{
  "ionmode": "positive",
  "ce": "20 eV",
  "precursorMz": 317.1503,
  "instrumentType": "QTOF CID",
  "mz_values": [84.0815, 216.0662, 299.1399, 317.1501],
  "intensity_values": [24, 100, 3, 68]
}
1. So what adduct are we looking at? [M+H]+
2. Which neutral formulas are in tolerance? C17H20N2O4 (+2.3 ppm), C15H17FN6O (-5.6 ppm), C10H25N2O7P (+9.8 ppm); 47 CHNOPSFCl formulas within 10 ppm
3. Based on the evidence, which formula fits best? C17H20N2O4
4. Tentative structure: O=C1CC(Cc2ccc(C(=O)N3CCCC3CO)cc2)C(=O)N1
5. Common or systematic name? 3-({4-[(2R)-2-(hydroxymethyl)pyrrolidine-1-carbonyl]phenyl}methyl)pyrrolidine-2,5-dione
